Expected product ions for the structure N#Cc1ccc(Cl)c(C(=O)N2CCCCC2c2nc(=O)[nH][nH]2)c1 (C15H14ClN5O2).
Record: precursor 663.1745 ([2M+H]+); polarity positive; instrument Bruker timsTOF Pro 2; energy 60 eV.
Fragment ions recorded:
strong (>30%): 163.9903 [C8H3ClNO+] 152.0829
medium (5-30%): 84.0805 [C5H10N+] 247.0624 [C13H12ClN2O+] 109.0758
weak (<5%): 140.0833 [C6H10N3O+] 124.0514 [C5H6N3O+]
CCS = 239.2
